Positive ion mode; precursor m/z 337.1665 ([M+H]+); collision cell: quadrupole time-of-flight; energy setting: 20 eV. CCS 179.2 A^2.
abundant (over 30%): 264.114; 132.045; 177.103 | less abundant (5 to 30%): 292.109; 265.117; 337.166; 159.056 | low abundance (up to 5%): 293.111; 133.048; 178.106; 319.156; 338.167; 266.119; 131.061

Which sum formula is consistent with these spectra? C19H20N4O2. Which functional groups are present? amide; aniline nitrogen; benzene ring. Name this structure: N,N-dimethyl-2-({[3-(3-methylphenyl)-1,2,4-oxadiazol-5-yl]methyl}amino)benzamide. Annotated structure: Cc1cccc(-c2noc(CNc3ccccc3C(=O)N(C)C)n2)c1.
